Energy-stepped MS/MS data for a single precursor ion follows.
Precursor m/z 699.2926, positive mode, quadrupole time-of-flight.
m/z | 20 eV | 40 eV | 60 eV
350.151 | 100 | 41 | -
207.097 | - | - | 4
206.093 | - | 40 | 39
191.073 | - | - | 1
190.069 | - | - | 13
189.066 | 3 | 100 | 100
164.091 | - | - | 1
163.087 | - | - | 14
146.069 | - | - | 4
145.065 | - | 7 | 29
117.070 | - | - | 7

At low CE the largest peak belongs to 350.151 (C20H20N3O3+); by high CE, 189.066 (C10H9N2O2+) is largest.
1. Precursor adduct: [2M+H]+
2. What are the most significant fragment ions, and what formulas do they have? 350.151 C20H20N3O3+; 206.093 C10H12N3O2+; 189.066 C10H9N2O2+; 163.087 C9H11N2O+; 145.065 C10H9O+
3. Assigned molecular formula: C20H19N3O3
4. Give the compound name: N-[2-(1-benzofuran-2-yl)ethyl]-4-(2-oxoimidazolidin-1-yl)benzamide
5. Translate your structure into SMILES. O=C(NCCc1cc2ccccc2o1)c1ccc(N2CCNC2=O)cc1
